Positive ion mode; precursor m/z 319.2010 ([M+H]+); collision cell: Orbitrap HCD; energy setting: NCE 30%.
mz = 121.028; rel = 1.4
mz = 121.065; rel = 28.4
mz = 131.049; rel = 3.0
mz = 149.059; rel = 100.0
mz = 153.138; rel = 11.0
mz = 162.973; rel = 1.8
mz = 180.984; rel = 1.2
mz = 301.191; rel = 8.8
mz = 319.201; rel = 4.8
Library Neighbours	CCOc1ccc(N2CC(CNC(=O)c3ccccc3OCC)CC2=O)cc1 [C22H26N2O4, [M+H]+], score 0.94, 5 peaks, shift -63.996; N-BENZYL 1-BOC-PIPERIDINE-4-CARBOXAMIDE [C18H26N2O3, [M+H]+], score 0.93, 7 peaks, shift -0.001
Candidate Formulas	C13H27ClN6O (+0.7 ppm), C12H27N6O2P (+1.3 ppm), C18H26N2O3 (-1.9 ppm); 9 CHNOPSFCl formulas within 5 ppm
Formula	C18H26N2O3
Smiles	CCOc1ccccc1C(=O)N1CCN(CC(O)C2CC2)CC1
